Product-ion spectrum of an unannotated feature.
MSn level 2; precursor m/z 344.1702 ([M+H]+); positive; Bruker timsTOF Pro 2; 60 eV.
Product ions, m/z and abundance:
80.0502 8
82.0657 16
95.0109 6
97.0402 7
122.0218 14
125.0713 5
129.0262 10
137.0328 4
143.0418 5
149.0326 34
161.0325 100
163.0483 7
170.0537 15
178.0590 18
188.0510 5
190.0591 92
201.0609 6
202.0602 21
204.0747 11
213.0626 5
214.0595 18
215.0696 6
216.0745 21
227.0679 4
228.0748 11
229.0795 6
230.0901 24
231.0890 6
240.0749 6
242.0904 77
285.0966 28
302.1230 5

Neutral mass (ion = [M+H]+): 344.1702 - 1.0073 = 343.1629 Da.
Elemental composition C15H20F3N5O (+2.7 ppm, RDBE 7), picked from 41 formulas within 10 ppm.
Identify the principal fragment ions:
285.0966 C12H12F3N4O+, loss of C3H9N
242.0904 C11H11F3N3+, loss of C4H10N2O
230.0901 C10H11F3N3+, loss of C5H10N2O
216.0745 C9H9F3N3+, loss of C6H12N2O
214.0595 C9H7F3N3+, loss of C6H14N2O
202.0602 C8H7F3N3+, loss of C7H14N2O
190.0591 C7H7F3N3+, loss of C8H14N2O
161.0325 C6H4F3N2+, loss of C9H17N3O
149.0326 C5H4F3N2+, loss of C10H17N3O
Interpreted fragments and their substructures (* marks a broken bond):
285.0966 *C(=O)NC1CN(c2cc(C(F)(F)F)nc(C)n2)CCC1*
242.0904 *C1CCN(c2cc(C(F)(F)F)nc(C)n2)CC1*
216.0745 *CCN(C*)c1cc(C(F)(F)F)nc(C)n1
214.0595 *CCN(C*)c1cc(C(F)(F)F)nc(C)n1
Everything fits Cc1nc(N2CCC3C(C2)NC(=O)N3C(C)C)cc(C(F)(F)F)n1, a C15H20F3N5O molecule.
